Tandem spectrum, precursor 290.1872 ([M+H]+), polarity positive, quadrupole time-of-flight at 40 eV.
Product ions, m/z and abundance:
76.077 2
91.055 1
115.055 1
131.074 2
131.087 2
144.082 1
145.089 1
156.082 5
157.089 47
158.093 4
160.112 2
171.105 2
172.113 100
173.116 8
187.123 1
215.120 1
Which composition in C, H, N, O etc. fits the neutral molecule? C16H23N3O2
Resolved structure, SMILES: Cc1ccc2c(CCNC(=O)NCC(C)O)cn(C)c2c1
Proposed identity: 1-[2-(1,6-dimethyl-1H-indol-3-yl)ethyl]-3-[(2R)-2-hydroxypropyl]urea
